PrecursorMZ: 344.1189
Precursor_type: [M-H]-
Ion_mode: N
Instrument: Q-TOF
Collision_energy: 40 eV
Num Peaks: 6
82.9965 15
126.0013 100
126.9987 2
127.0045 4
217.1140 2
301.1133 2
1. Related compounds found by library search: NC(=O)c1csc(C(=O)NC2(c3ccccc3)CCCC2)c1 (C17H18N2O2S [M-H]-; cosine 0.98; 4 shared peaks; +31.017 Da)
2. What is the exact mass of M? 345.1259
3. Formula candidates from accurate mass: C16H25ClNO3P (+0.3 ppm), C16H19N5O2S (+0.7 ppm), C11H20ClN9S (+3.1 ppm), C14H24N3O3PS (-4.1 ppm), C12H25ClFN3O3S (-7.9 ppm); 65 CHNOPSFCl formulas within 10 ppm
4. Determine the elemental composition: C16H19N5O2S
5. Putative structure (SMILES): c1(C(N)=O)csc(C(=O)Nc2ccc(N3CCN(C)CC3)nc2)c1
6. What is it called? N2-[6-(4-methylpiperazin-1-yl)pyridin-3-yl]thiophene-2,4-dicarboxamide
